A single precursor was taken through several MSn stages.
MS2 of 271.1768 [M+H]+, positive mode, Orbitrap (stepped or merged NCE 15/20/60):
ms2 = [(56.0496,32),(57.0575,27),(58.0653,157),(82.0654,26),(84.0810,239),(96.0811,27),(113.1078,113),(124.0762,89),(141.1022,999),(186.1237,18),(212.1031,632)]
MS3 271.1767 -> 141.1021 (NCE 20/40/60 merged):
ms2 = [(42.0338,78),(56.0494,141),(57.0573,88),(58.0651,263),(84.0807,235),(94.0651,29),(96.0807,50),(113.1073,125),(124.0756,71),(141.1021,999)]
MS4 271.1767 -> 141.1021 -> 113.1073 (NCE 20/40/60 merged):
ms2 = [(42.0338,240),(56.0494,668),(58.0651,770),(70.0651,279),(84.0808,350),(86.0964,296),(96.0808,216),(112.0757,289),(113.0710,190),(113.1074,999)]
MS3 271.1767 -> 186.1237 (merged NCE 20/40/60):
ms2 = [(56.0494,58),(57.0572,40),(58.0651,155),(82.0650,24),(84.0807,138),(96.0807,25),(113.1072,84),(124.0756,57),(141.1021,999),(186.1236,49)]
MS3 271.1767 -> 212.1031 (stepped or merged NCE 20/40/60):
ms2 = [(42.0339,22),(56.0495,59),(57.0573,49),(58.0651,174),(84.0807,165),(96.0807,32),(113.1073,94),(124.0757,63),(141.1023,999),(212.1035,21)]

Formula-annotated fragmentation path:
C12H23N4O3+ -(C5H10N2O2)-> C7H13N2O+ -(CO)-> C6H13N2+
C12H23N4O3+ -(C4H7NO)-> C8H16N3O2+
C12H23N4O3+ -(C3H9N)-> C9H14N3O3+
Formula	C12H22N4O3
Smiles	C1(=O)NCCC1N(C)C(C)C(=O)NC(=O)NC(C)C
